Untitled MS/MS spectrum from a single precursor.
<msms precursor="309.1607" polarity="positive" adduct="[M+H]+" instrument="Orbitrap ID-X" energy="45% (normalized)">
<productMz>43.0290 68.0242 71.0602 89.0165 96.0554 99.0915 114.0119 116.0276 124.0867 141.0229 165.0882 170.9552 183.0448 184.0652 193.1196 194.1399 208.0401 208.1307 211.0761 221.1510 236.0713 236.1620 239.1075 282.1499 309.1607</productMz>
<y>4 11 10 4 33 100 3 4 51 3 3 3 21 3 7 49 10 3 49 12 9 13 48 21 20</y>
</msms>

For [M+H]+ the neutral molecule weighs 309.1607 - 1.0073 = 308.1534.
13 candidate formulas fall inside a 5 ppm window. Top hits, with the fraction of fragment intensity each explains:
C14H23F3N2S +0.1 ppm, 66%
C12H20N8S +0.8 ppm, 99%
C11H22ClFN6O +2.1 ppm, 79%
C10H22FN6O2P +2.7 ppm, 90%
C9H21FN8OS -2.9 ppm, 63%
In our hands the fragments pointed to C12H20N8S: +0.8 ppm, RDBE 7.
What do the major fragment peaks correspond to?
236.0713 C8H10N7S+, loss of diethylamine (C4H11N)
208.0401 C6H6N7S+, loss of C6H15N
194.1399 C9H16N5+, loss of C3H5N3S
116.0276 C3H6N3S+, loss of C9H15N5
114.0119 C3H4N3S+, loss of C9H17N5
68.0242 C2H2N3+, loss of C10H19N5S
Which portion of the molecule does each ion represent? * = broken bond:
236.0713 *c1nc(NCC)nc(-n2cnc(SC)n2)n1
208.0401 *Nc1nc(*)nc(-n2cnc(SC)n2)n1
194.1399 *c1nc(NCC)nc(N(CC)CC)n1
116.0276 *n1cnc(SC)n1
Best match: N2,N2,N4-TRIETHYL-6-[3-(METHYLSULFANYL)-1H-1,2,4-TRIAZOL-1-YL]-1,3,5-TRIAZINE-2,4-DIAMINE (C12H20N8S), SMILES c1(-n2cnc(SC)n2)nc(NCC)nc(N(CC)CC)n1
